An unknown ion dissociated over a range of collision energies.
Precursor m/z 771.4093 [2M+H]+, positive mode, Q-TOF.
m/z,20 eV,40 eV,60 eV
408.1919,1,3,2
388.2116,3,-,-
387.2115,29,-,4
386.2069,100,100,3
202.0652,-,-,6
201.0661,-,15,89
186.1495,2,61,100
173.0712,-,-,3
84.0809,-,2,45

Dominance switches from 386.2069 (C21H28N3O4+) to 186.1495 (C10H20NO2+) across the collision energy range.
fragments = 386.2069 C21H28N3O4+; 201.0661 C11H9N2O2+; 186.1495 C10H20NO2+; 84.0809 C5H10N+
formula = C21H27N3O4
smiles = n1c(CCC(=O)N2CCC(OCC3CCCO3)CC2)[nH]c(=O)c2ccccc12
name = 2-(3-oxo-3-{4-[(oxolan-2-yl)methoxy]piperidin-1-yl}propyl)-3,4-dihydroquinazolin-4-one
